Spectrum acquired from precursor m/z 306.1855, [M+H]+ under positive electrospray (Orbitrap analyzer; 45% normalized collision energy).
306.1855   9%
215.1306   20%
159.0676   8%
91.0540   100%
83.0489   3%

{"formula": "C21H23NO", "rdbe": "11", "name": "3-(benzylanilino)-5,5-dimethyl-2-cyclohexen-1-one", "smiles": "CC1(C)CC(=O)C=C(N(Cc2ccccc2)c2ccccc2)C1"}
